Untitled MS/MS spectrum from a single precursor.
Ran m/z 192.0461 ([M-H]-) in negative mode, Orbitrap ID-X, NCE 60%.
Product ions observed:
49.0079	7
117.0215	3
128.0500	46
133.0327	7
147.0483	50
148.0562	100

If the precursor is [M-H]-, then M = 192.0461 + 1.0073 = 193.0534 Da.
Formula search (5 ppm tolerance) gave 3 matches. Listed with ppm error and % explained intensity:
C5H9ClFN5 +1.7 ppm, 25%
C10H8FNO2 -2.7 ppm, 100%
C13H7NO +3.2 ppm, 26%
m/z 148.0562 -> C9H7FN- (from C10H8FNO2); no match within C13H7NO.
Selected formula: C10H8FNO2 (error -2.7 ppm, RDBE 7).
Candidate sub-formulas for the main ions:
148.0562 C9H7FN-, loss of carbon dioxide (CO2)
147.0483 C9H6FN-, loss of CHO2
133.0327 C8H4FN-, loss of C2H3O2
128.0500 C9H6N-, loss of CHFO2
Annotated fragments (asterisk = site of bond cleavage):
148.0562 *c1cc2c(C)cc(F)cc2[nH]1
147.0483 *c1cc2c(C)cc(F)cc2[nH]1
133.0327 *c1cc2c(*)cc(F)cc2[nH]1
128.0500 *c1cc(C)c2cc(*)[nH]c2c1
Identified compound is 6-fluoro-4-methyl-1H-indole-2-carboxylic acid; C10H8FNO2; Cc1cc(F)cc2[nH]c(C(=O)O)cc12
